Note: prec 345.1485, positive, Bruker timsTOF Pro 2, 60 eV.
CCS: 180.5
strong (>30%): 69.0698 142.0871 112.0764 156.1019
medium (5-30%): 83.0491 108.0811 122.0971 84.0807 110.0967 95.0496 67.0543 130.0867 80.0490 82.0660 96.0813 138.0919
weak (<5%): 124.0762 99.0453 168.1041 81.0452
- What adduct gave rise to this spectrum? [M+H]+
- MONOISOTOPIC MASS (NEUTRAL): 344.1406
- Precursor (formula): C15H25N2O5S+
- Interpret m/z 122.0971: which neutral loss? C7H13NO5S
- Predicted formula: C15H24N2O5S
- Determine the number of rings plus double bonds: 5
- Molecule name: rac-(3R,4R)-1-[(1-cyclopentanecarbonylazetidin-3-yl)sulfonyl]-4-methylpyrrolidine-3-carboxylic acid
- Putative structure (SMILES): CC1CN(S(=O)(=O)C2CN(C(=O)C3CCCC3)C2)CC1C(=O)O
